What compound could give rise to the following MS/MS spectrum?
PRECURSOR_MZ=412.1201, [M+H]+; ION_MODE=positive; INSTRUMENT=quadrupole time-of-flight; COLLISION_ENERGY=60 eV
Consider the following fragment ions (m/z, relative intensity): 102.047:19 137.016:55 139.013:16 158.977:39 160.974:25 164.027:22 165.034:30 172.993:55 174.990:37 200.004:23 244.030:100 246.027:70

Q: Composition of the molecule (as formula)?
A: C19H23Cl2N3O3
Q: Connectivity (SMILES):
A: O=C(NC1CCN(C2CC2)C1=O)C(c1cc(Cl)cc(Cl)c1)N1CCOCC1
